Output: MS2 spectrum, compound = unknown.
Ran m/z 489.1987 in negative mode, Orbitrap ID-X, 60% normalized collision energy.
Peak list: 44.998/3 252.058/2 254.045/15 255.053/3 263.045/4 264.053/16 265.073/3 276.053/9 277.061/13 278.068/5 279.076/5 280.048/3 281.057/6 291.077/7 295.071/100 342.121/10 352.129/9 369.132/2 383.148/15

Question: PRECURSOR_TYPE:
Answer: [M+HCOO]-
Question: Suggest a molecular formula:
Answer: C22H28N4O6
Question: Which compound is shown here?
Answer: mitoxantrone
Question: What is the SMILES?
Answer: O=C1c2c(O)ccc(O)c2C(=O)c2c(NCCNCCO)ccc(NCCNCCO)c21
